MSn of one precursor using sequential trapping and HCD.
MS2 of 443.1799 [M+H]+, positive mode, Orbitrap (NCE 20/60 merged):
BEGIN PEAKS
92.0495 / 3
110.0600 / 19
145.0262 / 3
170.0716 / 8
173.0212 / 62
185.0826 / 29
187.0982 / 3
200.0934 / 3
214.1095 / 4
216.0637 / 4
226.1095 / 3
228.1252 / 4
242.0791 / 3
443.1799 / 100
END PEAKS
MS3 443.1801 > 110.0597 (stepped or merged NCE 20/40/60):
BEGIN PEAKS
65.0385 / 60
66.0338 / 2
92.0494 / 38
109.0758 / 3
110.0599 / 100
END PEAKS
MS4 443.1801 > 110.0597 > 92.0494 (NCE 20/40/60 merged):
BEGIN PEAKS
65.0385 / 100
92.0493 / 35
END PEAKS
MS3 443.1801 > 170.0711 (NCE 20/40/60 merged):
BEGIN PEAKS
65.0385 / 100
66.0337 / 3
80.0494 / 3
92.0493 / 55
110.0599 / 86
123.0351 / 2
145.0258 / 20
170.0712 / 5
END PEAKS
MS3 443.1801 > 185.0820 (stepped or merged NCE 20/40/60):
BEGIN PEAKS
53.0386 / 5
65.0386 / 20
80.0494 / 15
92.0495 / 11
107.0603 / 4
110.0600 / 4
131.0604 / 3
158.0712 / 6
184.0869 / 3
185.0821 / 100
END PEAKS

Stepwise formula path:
C22H22F3N6O+ -(C12H14F3N3O)-> C10H8N3+
C22H22F3N6O+ -(C12H13F3N2O)-> C10H9N4+
Suggest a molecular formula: C22H21F3N6O. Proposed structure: Cc1cccc(Nc2ccc(N3CCN(C(=O)c4cccc(C(F)(F)F)c4)CC3)nn2)n1.
